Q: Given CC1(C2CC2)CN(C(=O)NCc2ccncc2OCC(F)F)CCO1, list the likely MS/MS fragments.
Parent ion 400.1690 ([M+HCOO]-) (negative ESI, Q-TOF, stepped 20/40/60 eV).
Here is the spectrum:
118.0291:3[C7H4NO-] 145.0401:5[C8H5N2O-] 193.0420:7[C9H6FN2O2-] 207.1130:20 314.1506:9[C17H20N3O3-] 334.1575:100[C17H21FN3O3-] 354.1630:47[C17H22F2N3O3-]
Collision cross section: 206.3
